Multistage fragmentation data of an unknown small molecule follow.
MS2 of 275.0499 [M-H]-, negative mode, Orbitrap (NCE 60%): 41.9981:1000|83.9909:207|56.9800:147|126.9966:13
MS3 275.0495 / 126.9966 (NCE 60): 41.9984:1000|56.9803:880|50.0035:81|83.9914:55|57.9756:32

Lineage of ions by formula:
C13H11N2O3S-, minus C9H8O2 gives C4H3N2OS-
{"formula": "C13H12N2O3S", "smiles": "O=C(NCC(C(=O)O)c1ccccc1)c1cscn1"}
